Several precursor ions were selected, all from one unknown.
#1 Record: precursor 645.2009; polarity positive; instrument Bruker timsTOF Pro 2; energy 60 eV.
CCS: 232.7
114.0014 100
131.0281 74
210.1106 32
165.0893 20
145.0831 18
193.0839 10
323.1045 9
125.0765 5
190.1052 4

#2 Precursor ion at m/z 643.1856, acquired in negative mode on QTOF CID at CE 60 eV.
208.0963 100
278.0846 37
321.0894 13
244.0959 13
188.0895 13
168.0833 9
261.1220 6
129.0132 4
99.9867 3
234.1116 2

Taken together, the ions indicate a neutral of 322.0968 from 645.2009 as [2M+H]+; 322.0964 from 643.1856 as [2M-H]-.
Q: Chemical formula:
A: C13H17F3N2O2S
Q: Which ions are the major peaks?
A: from the [2M+H]+ precursor, 210.1106 C9H15F3NO+, 193.0839 C9H12F3O+, 165.0893 C8H12F3+, 145.0831 C8H11F2+, 125.0765 C8H10F+
Q: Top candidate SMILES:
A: O=C(CC1CCC(C(F)(F)F)CC1)NCc1csc(=O)[nH]1
